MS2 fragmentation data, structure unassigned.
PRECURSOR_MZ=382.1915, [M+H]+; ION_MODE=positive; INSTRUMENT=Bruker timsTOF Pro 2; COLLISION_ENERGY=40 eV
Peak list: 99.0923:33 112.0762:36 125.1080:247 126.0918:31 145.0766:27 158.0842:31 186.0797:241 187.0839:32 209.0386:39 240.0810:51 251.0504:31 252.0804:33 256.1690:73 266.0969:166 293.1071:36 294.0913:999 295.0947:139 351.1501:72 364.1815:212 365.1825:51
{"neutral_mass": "381.1835", "precursor_ion": "C17H28N5O3S+", "formula": "C17H27N5O3S", "smiles": "O=S(=O)(c1ccc2c(c1)nc(CCC(=O)N(C)C(C)CN)n2C)N(C)C"}
